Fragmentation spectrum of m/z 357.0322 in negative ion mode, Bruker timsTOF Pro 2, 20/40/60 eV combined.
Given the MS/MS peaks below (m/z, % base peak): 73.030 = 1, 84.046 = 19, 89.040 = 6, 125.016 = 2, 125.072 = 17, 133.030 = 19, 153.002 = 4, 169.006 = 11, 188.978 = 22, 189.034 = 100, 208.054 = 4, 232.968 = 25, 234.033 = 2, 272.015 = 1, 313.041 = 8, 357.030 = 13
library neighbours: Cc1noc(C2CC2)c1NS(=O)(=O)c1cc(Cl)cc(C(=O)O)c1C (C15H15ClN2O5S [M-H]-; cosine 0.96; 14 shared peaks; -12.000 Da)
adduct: [M-H]-
formula: C14H15ClN2O5S
smiles: CCc1onc(C)c1NS(=O)(=O)c1cc(Cl)cc(C(=O)O)c1C
